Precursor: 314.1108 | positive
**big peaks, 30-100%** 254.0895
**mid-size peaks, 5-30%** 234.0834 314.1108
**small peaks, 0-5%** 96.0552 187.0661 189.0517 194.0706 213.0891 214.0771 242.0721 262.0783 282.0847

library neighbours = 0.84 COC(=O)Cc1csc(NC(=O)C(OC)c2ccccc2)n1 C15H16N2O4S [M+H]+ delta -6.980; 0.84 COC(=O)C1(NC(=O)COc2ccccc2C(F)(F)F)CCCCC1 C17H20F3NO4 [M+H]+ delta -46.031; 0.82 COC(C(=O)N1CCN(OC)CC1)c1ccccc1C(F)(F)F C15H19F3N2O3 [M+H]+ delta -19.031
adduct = [M+H]+
neutral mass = 313.1038
formula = C14H14F3N3O2
fragments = 254.0895 C12H11F3N3+, 234.0834 C12H10F2N3+, 189.0517 C9H8F3O+
groups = amide, methoxy, benzene ring, pyrazole, trifluoromethyl
smiles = C(=O)(Nc1cnn(C)c1)C(OC)c1ccccc1C(F)(F)F
instrument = Orbitrap ID-X
collision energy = NCE 30
